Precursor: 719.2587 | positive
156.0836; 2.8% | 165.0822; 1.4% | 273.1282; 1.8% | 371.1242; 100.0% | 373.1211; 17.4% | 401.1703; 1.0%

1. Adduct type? [2M+Na]+
2. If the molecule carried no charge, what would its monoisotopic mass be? 348.1353
3. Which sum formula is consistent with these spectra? C17H21ClN4O2
4. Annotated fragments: 371.1242 C17H21ClN4NaO2+
5. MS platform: Bruker timsTOF Pro 2
6. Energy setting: 60 eV
7. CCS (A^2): 245.8
